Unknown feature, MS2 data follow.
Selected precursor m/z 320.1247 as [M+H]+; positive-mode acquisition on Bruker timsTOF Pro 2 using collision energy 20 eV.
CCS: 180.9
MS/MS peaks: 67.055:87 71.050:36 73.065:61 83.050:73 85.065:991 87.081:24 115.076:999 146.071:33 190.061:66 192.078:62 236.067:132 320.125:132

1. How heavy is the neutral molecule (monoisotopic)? 319.1168
2. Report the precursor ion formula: C15H18N3O5+
3. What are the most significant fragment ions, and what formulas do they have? 236.067 C10H10N3O4+; 192.078 C9H10N3O2+; 190.061 C9H8N3O2+; 115.076 C6H11O2+; 85.065 C5H9O+; 83.050 C5H7O+; 73.065 C4H9O+; 67.055 C5H7+
4. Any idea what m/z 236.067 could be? C10H10N3O4+
5. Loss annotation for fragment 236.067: C5H8O
6. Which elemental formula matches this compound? C15H17N3O5
7. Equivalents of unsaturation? 9
8. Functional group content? amide; benzene ring
9. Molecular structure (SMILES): O=C(COCC1CCCO1)Nc1cccc(-c2noc(=O)[nH]2)c1
